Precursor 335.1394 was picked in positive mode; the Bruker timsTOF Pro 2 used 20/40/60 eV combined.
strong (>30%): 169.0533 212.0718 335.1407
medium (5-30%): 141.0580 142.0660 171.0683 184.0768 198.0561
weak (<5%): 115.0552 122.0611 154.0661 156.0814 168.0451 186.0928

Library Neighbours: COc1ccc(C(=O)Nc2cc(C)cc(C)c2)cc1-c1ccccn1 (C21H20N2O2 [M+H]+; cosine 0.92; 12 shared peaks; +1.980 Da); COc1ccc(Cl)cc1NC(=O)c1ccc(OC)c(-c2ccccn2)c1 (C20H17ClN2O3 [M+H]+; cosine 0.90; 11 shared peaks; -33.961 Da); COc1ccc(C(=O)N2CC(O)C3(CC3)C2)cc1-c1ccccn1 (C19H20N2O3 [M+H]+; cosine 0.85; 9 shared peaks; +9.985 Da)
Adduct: [M+H]+
Candidate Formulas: C20H18N2O3 (+1.1 ppm), C15H18F4N2O2 (+5.0 ppm), C13H23N2O6P (+8.2 ppm); 65 CHNOPSFCl formulas within 10 ppm
Formula: C20H18N2O3
Precursor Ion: C20H19N2O3+
Smiles: c1cc(C(=O)Nc2ccc(O)c(C)c2)cc(-c2ccccn2)c1OC
